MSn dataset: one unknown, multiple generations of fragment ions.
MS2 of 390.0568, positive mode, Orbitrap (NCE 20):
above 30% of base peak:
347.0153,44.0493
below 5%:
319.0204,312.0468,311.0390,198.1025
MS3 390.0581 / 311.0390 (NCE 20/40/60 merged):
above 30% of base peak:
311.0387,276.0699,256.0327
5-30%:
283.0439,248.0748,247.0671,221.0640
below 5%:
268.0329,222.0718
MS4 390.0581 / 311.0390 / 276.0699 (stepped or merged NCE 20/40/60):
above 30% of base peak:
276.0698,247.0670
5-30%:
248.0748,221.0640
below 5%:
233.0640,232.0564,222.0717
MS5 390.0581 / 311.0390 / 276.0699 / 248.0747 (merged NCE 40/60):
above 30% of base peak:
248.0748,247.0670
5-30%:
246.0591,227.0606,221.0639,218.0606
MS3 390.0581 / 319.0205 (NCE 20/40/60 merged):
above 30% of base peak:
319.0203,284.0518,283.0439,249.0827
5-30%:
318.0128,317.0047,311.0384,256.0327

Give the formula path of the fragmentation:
C19H15Cl2FN3O+, minus C3H5NO gives C16H10Cl2FN2+
1. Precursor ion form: [M+H]+
2. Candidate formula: C19H14Cl2FN3O
3. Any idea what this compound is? Cipargamin
4. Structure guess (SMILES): C1c2c([nH]c3cc(Cl)c(F)cc23)C2(NC1C)C(=O)Nc1ccc(Cl)cc12
